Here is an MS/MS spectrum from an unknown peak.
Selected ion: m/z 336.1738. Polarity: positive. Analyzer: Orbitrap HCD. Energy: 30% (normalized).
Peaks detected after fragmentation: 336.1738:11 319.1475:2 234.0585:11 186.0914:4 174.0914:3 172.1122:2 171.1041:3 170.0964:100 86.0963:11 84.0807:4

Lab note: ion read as [M+H]+, so M = 336.1738 - 1.0073 = 335.1665 Da.
16 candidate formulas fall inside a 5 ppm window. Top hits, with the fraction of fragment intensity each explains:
C17H25N3O2S -0.7 ppm, 100%
C15H19F2N7 -1.4 ppm, 96%
C19H26ClNO2 +3.9 ppm, 90%
Best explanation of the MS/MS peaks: C17H25N3O2S (-0.7 ppm, RDBE 7).
Formulas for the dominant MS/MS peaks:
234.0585 C12H12NO2S+, loss of C5H14N2
170.0964 C12H12N+, loss of C5H14N2O2S
86.0963 C5H12N+, loss of C12H14N2O2S
84.0807 C5H10N+, loss of C12H16N2O2S
Likely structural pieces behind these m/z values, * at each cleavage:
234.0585 *S(=O)(=O)c1cccc2c(N(C)C)cccc12
170.0964 *c1cccc2c(N(C)C)cccc12
86.0963 *CCCCCN
84.0807 *CCCCCN
Which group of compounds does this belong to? Naphthalenes / Naphthalene sulfonic acids and derivatives
Everything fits Dansylcadaverine, C17H25N3O2S, SMILES CN(C)c1cccc2c(S(=O)(=O)NCCCCCN)cccc12.
